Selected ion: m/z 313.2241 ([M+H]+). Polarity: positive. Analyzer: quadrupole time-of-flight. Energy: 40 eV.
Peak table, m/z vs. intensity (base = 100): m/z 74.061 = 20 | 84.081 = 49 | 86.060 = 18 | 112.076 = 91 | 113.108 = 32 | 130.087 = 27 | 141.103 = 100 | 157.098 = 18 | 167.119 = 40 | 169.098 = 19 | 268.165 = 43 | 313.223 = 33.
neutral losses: C2H7N (dimethylamine or ethylamine) to 268.165
formula: C15H28N4O3
smiles: CN(C)CC1CN(CC(=O)NC2CCCCNC2=O)CCO1
